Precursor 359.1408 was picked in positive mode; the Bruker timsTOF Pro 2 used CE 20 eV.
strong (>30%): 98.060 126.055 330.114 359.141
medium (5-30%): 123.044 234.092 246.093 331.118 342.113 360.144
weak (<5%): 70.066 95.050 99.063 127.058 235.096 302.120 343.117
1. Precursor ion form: [M+H]+
2. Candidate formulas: C19H19FN2O4 (+1.8 ppm), C11H20F6N2O4 (+2.2 ppm), C20H20F2N2S (+5.6 ppm), C13H24ClFN2O6 (+7.9 ppm); 94 CHNOPSFCl formulas within 10 ppm
3. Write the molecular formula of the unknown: C19H19FN2O4
4. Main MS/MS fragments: 342.113 C19H17FNO4+, 330.114 C18H17FNO4+, 234.092 C13H13FNO2+, 126.055 C6H8NO2+, 98.060 C5H8NO+
5. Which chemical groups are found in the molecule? amide, lactam, methoxy, benzene ring, aryl fluoride
6. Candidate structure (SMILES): COc1ccccc1Oc1ccc(NC(=O)C2CCC(=O)NC2)cc1F
